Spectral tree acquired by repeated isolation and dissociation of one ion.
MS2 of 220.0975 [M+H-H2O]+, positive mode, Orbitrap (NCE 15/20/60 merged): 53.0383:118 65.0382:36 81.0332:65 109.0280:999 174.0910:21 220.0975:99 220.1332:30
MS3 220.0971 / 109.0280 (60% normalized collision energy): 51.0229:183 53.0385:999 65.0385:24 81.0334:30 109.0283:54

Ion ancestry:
C12H14NO3+, minus C6H9NO gives C6H5O2+
Formula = C12H15NO4
Smiles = Cc1ccoc1C(=O)NC1CCC(C(=O)O)C1
